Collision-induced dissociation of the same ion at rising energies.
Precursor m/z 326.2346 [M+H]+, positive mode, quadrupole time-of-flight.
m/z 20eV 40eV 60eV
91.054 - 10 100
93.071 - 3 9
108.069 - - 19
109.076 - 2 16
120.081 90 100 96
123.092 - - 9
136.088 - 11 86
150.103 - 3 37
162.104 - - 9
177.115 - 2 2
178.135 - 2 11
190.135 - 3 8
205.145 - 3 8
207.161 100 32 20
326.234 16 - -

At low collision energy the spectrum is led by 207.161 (C11H19N4+); at high energy, 91.054 (C7H7+) takes over.
Formula	C19H27N5
Smiles	CNc1ccccc1CNC1CCN(c2cc(C)nc(C)n2)CC1
